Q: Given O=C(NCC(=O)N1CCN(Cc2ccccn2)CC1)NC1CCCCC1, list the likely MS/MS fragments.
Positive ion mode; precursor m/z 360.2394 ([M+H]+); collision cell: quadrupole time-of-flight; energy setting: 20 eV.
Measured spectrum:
* peak 360.240 / 14.3
* peak 261.135 / 7.0
* peak 235.156 / 100.0
* peak 178.134 / 10.1
Ion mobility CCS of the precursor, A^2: 187.5
